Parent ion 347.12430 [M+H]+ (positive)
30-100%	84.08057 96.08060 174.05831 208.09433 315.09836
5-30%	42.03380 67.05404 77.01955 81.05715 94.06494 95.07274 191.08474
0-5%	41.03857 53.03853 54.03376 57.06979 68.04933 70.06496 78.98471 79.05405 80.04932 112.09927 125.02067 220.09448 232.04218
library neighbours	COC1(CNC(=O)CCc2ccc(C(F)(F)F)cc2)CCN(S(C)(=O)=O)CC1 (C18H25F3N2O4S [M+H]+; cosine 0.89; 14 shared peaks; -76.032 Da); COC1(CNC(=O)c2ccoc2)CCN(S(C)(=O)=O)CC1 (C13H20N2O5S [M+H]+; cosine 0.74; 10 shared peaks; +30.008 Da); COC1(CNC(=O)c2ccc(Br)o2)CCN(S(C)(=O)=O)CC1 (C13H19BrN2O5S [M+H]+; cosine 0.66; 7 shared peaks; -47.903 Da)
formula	C12H21F3N2O4S
precursor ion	C12H22F3N2O4S+
fragments	315.09836 C11H18F3N2O3S+; 174.05831 C7H12NO2S+; 96.08060 C6H10N+
rdbe	2
smiles	COC1(CNC(=O)CCC(F)(F)F)CCN(S(C)(=O)=O)CC1
instrument	Orbitrap ID-X, MSn scans merged into one pseudo-MS2
collision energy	NCE 15/20/40/60 merged
